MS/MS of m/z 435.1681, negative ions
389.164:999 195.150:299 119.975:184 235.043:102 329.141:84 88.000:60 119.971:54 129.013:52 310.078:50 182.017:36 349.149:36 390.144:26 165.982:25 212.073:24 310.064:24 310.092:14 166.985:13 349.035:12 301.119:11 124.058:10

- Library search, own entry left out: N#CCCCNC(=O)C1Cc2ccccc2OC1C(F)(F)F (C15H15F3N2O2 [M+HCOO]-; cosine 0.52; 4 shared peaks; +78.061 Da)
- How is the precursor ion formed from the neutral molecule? [M+HCOO]-
- Composition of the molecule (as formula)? C17H25F3N4OS
- Fragment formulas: 389.164 C17H24F3N4OS-; 195.150 C11H19N2O-
- Which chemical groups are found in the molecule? amide; tertiary amine; piperazine; thiazole; trifluoromethyl
- Deduced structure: CC1CCC(NC(=O)CN2CCN(c3ncc(C(F)(F)F)s3)CC2)CC1
- MS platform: Bruker timsTOF Pro 2
- Which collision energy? 20/40/60 eV combined
- Collision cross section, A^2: 207.4
